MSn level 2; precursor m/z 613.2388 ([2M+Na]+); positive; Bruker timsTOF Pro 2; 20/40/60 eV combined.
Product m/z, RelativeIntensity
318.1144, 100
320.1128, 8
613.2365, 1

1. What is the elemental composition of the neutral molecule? C15H21NO3S
2. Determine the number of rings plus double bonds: 6
